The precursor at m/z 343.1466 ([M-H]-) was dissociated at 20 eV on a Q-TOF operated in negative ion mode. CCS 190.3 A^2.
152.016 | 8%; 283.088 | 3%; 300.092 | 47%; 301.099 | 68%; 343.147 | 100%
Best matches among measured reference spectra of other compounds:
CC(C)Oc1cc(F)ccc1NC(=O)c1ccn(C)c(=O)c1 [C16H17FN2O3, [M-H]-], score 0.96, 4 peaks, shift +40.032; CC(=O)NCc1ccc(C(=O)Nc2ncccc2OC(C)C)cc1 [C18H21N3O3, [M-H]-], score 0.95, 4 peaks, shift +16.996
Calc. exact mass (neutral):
344.1536
Elemental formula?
C19H21FN2O3
Major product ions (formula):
301.099 C16H14FN2O3-; 300.092 C16H13FN2O3-; 152.016 C7H3FNO2-
Inferred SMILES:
CC(=O)NCc1ccc(C(=O)Nc2cc(F)ccc2OC(C)C)cc1
Q: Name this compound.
4-(acetamidomethyl)-N-[5-fluoro-2-(propan-2-yloxy)phenyl]benzamide
